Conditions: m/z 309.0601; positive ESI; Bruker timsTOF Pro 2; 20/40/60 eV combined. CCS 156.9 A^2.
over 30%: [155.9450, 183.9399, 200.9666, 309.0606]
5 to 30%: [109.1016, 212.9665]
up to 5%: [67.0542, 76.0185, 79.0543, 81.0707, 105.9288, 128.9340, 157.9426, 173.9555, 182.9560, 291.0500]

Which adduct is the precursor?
[M+H]+
Computed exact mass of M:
308.0524
Which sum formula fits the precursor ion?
C14H18BrN2O+
Top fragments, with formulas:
291.0500 C14H16BrN2+, 212.9665 C7H6BrN2O+, 200.9666 C6H6BrN2O+, 183.9399 C6H3BrNO+, 155.9450 C5H3BrN+, 109.1016 C8H13+, 76.0185 C5H2N+
Which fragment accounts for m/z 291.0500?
C14H16BrN2+
What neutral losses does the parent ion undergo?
H2O (water) to 291.0500
Which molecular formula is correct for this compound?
C14H17BrN2O
rdbe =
7
Which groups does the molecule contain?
amide; pyridine; pyrrolidine; aryl bromide
Any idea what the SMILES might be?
C12(CCCC1)CCCN2C(=O)c1ncccc1Br
